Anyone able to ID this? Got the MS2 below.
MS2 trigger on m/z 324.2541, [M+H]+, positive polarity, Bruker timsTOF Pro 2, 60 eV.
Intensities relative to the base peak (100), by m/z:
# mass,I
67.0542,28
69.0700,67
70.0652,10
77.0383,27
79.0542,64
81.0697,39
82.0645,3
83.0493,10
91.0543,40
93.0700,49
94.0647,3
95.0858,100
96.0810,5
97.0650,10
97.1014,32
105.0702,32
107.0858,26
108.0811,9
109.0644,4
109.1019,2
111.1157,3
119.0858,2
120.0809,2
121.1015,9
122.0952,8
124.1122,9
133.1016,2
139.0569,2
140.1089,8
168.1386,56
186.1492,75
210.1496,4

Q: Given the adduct [M+H]+, what is the neutral mass? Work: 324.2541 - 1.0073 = 323.2468 Da.
10 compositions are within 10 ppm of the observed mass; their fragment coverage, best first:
C19H33NO3 +2.4 ppm, 92%
C17H30FN5 -5.3 ppm, 76%
C12H30FN7O2 +7.2 ppm, 30%
C13H34N5O2P +5.6 ppm, 25%
m/z 186.1492: C10H20NO2+ (C19H33NO3); unassigned (C17H30FN5).
Highest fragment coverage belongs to C19H33NO3, which deviates by +2.4 ppm and has RDBE 4.
Taking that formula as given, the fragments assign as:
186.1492 C10H20NO2+, loss of C9H14O
168.1386 C10H18NO+, loss of C9H16O2
97.1014 C7H13+, loss of C12H21NO3
95.0858 C7H11+, loss of C12H23NO3
93.0700 C7H9+, loss of C12H25NO3
91.0543 C7H7+, loss of C12H27NO3
81.0697 C6H9+, loss of C13H25NO3
79.0542 C6H7+, loss of C13H27NO3
69.0700 C5H9+, loss of C14H25NO3
Structural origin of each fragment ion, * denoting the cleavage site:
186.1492 *N1CC2(CCOCC2)CCC1CO
97.1014 *C1CCCCC1C
95.0858 *C1CCCCC1C
93.0700 *CC1CCCCC1*
We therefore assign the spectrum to C1CCC(CC(=O)N2CC3(CCOCC3)CCC2CO)C(C)C1, a compound of formula C19H33NO3.
